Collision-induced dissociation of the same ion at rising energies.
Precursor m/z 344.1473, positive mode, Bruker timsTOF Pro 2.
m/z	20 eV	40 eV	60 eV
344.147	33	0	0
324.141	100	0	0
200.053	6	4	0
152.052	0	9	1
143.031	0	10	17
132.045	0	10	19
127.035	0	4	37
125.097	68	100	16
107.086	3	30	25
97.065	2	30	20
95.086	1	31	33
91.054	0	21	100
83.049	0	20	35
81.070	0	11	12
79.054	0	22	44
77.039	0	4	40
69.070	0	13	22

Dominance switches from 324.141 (C17H20F2NO3+) to 91.054 (C7H7+) across the collision energy range.
Question: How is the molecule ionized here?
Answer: [M+H]+
Question: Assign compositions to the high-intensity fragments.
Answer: 324.141 C17H20F2NO3+, 143.031 C7H5F2O+, 132.045 C8H6NO+, 127.035 C7H5F2+, 125.097 C8H13O+, 107.086 C8H11+, 97.065 C6H9O+, 95.086 C7H11+
Question: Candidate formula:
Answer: C17H20F3NO3
Question: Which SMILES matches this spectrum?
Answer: CC1(C)C(NC(=O)COc2ccccc2C(F)(F)F)C2CCOC21
